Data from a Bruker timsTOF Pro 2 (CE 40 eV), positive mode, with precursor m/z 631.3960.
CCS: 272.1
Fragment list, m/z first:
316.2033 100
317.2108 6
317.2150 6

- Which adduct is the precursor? [2M+H]+
- MONOISOTOPIC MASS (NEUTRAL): 315.1947
- Molecular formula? C18H25N3O2
- What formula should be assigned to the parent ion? C36H51N6O4+
